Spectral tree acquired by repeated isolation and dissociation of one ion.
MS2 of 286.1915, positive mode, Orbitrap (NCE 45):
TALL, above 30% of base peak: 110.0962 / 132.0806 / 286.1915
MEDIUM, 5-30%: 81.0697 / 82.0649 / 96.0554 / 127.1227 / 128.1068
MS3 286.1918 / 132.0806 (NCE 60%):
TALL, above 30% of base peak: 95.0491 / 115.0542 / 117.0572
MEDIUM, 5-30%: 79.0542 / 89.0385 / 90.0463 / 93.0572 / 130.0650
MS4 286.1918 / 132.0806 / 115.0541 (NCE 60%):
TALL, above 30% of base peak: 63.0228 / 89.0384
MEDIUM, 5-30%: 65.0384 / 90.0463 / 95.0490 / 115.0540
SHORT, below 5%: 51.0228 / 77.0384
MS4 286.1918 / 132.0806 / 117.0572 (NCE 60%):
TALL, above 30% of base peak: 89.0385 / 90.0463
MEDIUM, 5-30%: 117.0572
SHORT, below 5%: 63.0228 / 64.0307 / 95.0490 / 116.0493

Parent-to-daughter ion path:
C17H24N3O+, minus C8H14N2O gives C9H10N+, minus H3N gives C9H7+
C17H24N3O+, minus C8H14N2O gives C9H10N+, minus CH3 gives C8H7N+
Precursor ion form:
[M+H]+
Candidate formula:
C17H23N3O
Structure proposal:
O=C(NC1CN2CCC1CC2)C1CCNc2ccccc21
